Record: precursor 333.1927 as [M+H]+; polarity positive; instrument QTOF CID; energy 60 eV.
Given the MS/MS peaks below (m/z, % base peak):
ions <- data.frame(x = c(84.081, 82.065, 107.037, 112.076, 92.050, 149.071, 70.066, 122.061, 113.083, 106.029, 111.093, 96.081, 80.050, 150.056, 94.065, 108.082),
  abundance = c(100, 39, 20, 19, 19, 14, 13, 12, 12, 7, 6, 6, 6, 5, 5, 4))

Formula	C17H24N4O3
Smiles	COc1cncc(C(=O)NC2CN(C3CCCN(C)C3=O)C2)c1C
